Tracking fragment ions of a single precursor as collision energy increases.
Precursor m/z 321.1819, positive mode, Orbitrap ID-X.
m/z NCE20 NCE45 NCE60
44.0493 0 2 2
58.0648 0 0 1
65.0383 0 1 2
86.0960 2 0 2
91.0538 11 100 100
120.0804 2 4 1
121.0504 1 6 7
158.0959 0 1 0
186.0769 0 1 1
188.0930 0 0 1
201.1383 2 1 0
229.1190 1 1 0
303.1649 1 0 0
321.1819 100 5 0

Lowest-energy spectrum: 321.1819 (C18H21N6+) on top. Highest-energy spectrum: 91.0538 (C7H7+) on top.
Q: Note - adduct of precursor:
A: [M+H]+
Q: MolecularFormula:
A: C18H20N6
Q: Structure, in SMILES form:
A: c1ccc(CN2CC3CN(c4ncnc5[nH]ncc45)CC3C2)cc1
